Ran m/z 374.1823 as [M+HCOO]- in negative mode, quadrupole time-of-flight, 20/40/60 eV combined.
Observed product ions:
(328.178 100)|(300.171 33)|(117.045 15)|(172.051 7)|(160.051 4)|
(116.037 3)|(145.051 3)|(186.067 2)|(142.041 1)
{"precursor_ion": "C18H24N5O4-", "fragments": "328.178 C17H22N5O2-", "formula": "C17H23N5O2", "smiles": "C(CC1CCC(C)(C)CO1)NC(=O)c1cccc(-n2cnnn2)c1", "name": "N-[2-(5,5-dimethyloxan-2-yl)ethyl]-3-(1H-1,2,3,4-tetrazol-1-yl)benzamide"}
